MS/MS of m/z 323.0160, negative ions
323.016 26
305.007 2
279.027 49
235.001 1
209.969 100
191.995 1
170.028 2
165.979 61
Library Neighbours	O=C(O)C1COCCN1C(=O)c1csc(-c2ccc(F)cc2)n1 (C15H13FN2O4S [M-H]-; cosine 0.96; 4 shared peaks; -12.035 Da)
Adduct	[M-H]-
Formula	C13H12N2O4S2
Fragments	279.027 C12H11N2O2S2-; 165.979 C7H4NS2-
Neutral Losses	CO2 (carbon dioxide) to 279.027
Smiles	O=C(O)C1COCCN1C(=O)c1csc(-c2cccs2)n1
Instrument	Bruker timsTOF Pro 2
Collision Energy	20 eV
Ccs	242.3
